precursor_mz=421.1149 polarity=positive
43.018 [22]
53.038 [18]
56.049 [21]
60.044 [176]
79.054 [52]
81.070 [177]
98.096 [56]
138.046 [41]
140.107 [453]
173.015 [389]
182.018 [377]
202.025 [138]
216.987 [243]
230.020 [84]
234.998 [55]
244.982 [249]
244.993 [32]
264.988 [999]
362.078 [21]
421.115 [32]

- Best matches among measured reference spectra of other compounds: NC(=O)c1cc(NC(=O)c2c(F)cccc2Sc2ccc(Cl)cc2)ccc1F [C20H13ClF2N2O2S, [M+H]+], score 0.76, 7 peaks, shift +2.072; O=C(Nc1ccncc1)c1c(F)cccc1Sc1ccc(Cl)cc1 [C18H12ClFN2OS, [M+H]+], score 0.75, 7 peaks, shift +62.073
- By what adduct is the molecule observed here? [M+H]+
- What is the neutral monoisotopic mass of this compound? 420.1075
- Which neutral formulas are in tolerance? C21H22ClFN2O2S (+0.4 ppm), C14H22ClFN8S2 (-1.2 ppm), C15H17F4N6O2P (-2.5 ppm); 123 CHNOPSFCl formulas within 5 ppm
- what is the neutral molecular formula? C21H22ClFN2O2S
- Which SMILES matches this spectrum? CC(=O)NC1CCC(NC(=O)c2c(F)cccc2Sc2ccc(Cl)cc2)CC1
- Annotated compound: 2-[(4-chlorophenyl)sulfanyl]-N-(4-acetamidocyclohexyl)-6-fluorobenzamide
- Instrument: Orbitrap ID-X, MSn scans merged into one pseudo-MS2
- Energy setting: merged NCE 20/30/40/60
